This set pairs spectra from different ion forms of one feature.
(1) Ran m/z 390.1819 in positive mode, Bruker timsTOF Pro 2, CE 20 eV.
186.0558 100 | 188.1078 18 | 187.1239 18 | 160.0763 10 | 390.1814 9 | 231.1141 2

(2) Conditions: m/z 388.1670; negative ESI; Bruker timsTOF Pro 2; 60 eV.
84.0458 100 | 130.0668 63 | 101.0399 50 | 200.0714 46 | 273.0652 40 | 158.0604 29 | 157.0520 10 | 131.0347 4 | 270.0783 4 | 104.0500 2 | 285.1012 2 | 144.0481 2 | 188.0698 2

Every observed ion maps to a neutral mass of 389.1746 from 390.1819 as [M+H]+; 389.1743 from 388.1670 as [M-H]-.
Give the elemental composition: C23H23N3O3. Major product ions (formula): from the [M+H]+ precursor, 188.1078 C12H14NO+, 187.1239 C12H15N2+, 186.0558 C11H8NO2+, 160.0763 C10H10NO+. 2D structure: Cn1cc(C(=O)NC(CN2CCCC2=O)c2ccccc2)c2ccccc2c1=O.
